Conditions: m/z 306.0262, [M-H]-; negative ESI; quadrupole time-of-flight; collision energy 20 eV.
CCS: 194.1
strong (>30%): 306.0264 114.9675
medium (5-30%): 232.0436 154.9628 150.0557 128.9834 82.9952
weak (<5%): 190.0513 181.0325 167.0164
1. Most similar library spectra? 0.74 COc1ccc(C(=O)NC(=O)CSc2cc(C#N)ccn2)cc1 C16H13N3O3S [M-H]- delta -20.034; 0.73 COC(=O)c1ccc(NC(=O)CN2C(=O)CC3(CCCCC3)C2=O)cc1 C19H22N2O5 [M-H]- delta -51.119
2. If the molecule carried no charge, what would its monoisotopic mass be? 307.0337
3. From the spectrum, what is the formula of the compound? C14H13NO3S2
4. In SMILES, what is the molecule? COC(=O)c1ccc(NC(=O)CSc2cccs2)cc1
